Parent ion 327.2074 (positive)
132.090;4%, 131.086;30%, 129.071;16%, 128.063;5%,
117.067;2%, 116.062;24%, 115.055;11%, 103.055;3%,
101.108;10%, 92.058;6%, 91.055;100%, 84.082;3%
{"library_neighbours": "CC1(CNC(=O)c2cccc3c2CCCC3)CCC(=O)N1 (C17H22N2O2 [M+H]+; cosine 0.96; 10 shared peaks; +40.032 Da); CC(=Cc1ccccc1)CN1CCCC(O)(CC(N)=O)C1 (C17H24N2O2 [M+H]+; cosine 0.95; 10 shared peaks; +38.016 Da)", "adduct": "[M+H]+", "neutral_mass": "326.1994", "formula": "C20H26N2O2", "precursor_ion": "C20H27N2O2+", "rdbe": "9", "smiles": "O=C(C1CC1)N1CCCN(C(=O)C(c2ccccc2)C2CC2)CC1", "name": "1-(4-cyclopropanecarbonyl-1,4-diazepan-1-yl)-2-cyclopropyl-2-phenylethan-1-one", "instrument": "Bruker timsTOF Pro 2", "collision_energy": "60 eV", "ccs": "173.9"}
